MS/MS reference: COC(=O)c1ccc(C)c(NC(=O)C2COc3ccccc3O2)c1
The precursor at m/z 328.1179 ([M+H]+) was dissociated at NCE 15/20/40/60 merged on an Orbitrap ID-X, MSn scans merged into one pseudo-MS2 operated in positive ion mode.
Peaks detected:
tall: [188.0705 [C11H10NO2+] 296.0918 [C17H14NO4+]]
medium: [55.0178 [C3H3O+] 79.0540 [C6H7+] 107.0489 [C7H7O+] 115.0541 117.0571 [C8H7N+] 132.0806 [C9H10N+] 135.0437 [C8H7O2+] 142.0650 [C10H8N+] 160.0755 [C10H10NO+] 181.0885]
short: [130.0650 [C9H8N+] 180.0807]
